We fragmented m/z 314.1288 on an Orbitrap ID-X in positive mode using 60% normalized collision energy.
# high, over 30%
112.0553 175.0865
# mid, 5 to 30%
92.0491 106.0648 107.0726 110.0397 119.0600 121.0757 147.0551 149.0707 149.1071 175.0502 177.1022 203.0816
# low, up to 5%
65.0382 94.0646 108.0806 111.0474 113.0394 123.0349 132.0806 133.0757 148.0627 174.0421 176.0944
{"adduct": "[M+H]+", "formula": "C17H16FN3O2", "groups": "lactam; urea; benzene ring; aryl fluoride", "smiles": "c1cc(NC(=O)Nc2ccc3c(c2)CC(=O)N3CC)ccc1F"}
